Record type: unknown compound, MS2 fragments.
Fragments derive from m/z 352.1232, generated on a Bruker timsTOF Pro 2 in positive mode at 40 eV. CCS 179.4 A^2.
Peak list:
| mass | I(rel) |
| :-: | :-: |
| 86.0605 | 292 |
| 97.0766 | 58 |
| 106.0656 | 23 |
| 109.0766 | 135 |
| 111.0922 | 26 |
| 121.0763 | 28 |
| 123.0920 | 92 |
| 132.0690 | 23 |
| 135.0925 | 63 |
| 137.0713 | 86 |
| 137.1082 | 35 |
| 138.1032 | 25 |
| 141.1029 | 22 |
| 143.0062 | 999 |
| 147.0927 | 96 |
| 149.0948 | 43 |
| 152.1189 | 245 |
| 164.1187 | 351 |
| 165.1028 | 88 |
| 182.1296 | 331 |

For [M+H]+ the neutral molecule weighs 352.1232 - 1.0073 = 351.1159.
formula_candidates=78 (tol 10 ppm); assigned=C17H19ClFN3O2; error=+2.7 ppm; rdbe=9
Interpretation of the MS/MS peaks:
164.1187 C9H14N3+, loss of C8H6ClFO2
143.0062 C7H5ClF+, loss of C10H15N3O2
137.0713 C7H9N2O+, loss of C10H11ClFNO
123.0920 C7H11N2+, loss of C10H9ClFNO2
97.0766 C5H9N2+, loss of C12H11ClFNO2
86.0605 C4H8NO+, loss of C13H12ClFN2O
Our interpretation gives 2-(2-chloro-6-fluorophenyl)-N-[(2R,3S)-2-(1,3-dimethyl-1H-pyrazol-4-yl)oxolan-3-yl]acetamide (C17H19ClFN3O2): Cc1nn(C)cc1C1OCCC1NC(=O)Cc1c(F)cccc1Cl
